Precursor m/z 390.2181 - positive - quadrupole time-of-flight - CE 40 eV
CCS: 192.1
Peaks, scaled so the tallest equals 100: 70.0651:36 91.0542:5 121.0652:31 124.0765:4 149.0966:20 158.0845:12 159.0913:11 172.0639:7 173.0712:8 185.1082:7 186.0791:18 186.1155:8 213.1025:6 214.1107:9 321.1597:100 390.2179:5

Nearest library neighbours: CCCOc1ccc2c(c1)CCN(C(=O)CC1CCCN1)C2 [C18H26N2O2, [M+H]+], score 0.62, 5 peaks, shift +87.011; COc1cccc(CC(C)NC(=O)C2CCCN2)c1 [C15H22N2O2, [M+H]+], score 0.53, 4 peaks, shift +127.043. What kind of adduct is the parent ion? [M+H]+. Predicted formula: C24H27N3O2. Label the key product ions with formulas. 321.1597 C20H21N2O2+, 186.0791 C11H10N2O+, 149.0966 C10H13O+, 121.0652 C8H9O+, 70.0651 C4H8N+. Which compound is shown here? 4-{1-[3-(2-methylphenoxy)propyl]-1H-1,3-benzodiazol-2-yl}-1-(prop-2-en-1-yl)pyrrolidin-2-one. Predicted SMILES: C=CCN1CC(c2nc3ccccc3n2CCCOc2ccccc2C)CC1=O.
